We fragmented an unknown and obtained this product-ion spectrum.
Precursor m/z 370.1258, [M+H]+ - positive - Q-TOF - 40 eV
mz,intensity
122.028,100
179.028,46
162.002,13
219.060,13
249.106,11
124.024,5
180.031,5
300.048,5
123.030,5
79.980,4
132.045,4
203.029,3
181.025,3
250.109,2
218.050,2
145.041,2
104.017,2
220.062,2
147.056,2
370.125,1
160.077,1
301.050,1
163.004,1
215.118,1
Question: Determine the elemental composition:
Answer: C16H23N3O3S2
Question: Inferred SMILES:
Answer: CC(C)CCn1c(SCCCS(N)(=O)=O)nc2ccccc2c1=O
